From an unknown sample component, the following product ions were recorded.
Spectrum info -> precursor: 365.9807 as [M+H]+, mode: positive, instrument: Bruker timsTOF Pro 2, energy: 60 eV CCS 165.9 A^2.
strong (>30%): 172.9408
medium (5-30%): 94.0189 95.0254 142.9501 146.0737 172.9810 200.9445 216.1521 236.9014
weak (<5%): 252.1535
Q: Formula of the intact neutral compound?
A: C12H13BrFNO4S
Q: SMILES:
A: O=C(O)C1CCCN(S(=O)(=O)c2ccc(Br)c(F)c2)C1
